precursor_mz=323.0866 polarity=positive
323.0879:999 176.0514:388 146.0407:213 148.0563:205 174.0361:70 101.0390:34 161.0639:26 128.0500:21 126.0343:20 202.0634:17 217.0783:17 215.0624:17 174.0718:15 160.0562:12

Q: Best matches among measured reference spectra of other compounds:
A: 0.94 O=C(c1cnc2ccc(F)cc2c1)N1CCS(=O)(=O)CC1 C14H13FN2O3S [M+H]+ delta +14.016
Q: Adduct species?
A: [M+H]+
Q: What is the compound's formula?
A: C15H15FN2O3S
Q: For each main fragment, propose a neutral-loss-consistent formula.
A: 176.0514 C10H7FNO+; 148.0563 C9H7FN+; 146.0407 C9H5FN+
Q: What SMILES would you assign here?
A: CC1CN(C(=O)c2cnc3ccc(F)cc3c2)CCS1(=O)=O
Q: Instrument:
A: Bruker timsTOF Pro 2
Q: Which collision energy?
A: 20/40/60 eV combined
Q: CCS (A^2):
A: 172.5
